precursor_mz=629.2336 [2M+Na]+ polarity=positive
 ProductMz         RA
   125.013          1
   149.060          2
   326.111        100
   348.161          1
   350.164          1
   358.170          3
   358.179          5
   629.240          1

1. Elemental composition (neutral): C15H17N3O4
2. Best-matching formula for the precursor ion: C30H34N6NaO8+
3. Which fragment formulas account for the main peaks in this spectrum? 326.111 C15H17N3NaO4+
4. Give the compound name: 5-(3-methoxyphenyl)-1-(5-methyl-1,2,4-oxadiazole-3-carbonyl)pyrrolidin-3-ol
5. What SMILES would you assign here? COc1cccc(C2CC(O)CN2C(=O)c2noc(C)n2)c1
6. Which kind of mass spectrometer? Bruker timsTOF Pro 2
7. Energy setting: stepped 20/40/60 eV
8. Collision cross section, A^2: 236.0
